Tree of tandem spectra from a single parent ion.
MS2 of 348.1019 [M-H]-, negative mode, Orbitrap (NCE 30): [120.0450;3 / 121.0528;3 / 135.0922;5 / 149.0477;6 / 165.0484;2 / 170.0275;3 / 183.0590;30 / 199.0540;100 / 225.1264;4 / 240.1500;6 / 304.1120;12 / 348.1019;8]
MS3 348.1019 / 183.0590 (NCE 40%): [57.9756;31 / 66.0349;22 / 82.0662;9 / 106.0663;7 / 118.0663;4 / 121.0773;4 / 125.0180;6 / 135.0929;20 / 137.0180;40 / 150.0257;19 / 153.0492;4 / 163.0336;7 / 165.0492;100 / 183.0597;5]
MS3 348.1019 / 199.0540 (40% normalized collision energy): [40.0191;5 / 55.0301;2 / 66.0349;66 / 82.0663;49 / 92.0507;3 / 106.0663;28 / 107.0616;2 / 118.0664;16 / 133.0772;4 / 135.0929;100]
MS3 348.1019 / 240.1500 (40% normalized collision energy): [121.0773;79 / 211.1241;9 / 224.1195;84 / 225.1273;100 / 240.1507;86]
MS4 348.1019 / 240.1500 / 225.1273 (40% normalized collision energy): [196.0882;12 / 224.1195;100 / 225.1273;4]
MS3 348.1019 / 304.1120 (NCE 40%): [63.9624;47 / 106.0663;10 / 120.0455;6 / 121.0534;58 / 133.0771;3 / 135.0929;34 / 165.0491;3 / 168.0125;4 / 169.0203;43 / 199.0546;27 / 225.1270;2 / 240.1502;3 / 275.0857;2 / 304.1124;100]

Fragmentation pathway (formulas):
C16H18N3O4S-, minus C8H7NO3 gives C8H11N2OS-
C16H18N3O4S-, minus C8H7NO2 gives C8H11N2O2S-
C16H18N3O4S-, minus CO2 gives C15H18N3O2S-
FORMULA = C16H19N3O4S
SMILES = CN(c1ccc(C(=O)O)cc1)S(=O)(=O)c1c2c(nn1C)CCCC2
